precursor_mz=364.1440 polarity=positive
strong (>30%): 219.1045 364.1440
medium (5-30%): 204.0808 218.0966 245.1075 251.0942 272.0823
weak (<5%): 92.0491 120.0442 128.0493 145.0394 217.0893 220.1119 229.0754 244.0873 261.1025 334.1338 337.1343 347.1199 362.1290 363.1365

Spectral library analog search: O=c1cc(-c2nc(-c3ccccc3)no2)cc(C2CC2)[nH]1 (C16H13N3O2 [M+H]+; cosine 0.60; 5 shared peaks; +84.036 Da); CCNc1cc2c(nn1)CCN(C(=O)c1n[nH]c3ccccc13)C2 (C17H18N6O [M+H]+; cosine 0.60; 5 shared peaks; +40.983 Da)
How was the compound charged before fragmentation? [M+H-H2O]+
Formulas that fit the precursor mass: C24H19N3O2 (-1.2 ppm), C11H21ClF5N7 (+1.5 ppm), C13H21F2N5O6 (+3.4 ppm); 48 CHNOPSFCl formulas within 5 ppm
Based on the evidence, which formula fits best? C24H19N3O2
Major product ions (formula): 272.0823 C17H10N3O+; 245.1075 C17H13N2+; 219.1045 C16H13N+; 218.0966 C16H12N+; 204.0808 C15H10N+
Molecular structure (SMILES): O=C(N)c1ccccc1NC(=O)c1cc(-c2ccc(C)cc2)nc2ccccc12
Instrument: Orbitrap ID-X
Collision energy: stepped or merged NCE 20/60/75
